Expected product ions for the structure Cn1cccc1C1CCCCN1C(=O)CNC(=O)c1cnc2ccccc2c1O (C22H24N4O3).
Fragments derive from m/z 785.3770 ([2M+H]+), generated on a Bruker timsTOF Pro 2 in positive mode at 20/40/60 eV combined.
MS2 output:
#mz, RelativeIntensity, Ion
84.0801, 0.24, C5H10N+
148.1135, 0.81, C10H14N+
188.1282, 0.03, 
202.0658, 0.18, 
229.0605, 1.00, C12H9N2O3+
